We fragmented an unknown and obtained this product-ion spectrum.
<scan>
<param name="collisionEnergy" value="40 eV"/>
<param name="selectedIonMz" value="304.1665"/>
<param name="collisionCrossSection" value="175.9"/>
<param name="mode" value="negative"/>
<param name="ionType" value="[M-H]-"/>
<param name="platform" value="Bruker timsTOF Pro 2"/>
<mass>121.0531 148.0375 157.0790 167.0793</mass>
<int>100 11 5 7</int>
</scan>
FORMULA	C16H23N3O3
SMILES	CNC(=O)C1CCCN1CC(=O)Nc1cc(C)ccc1OC
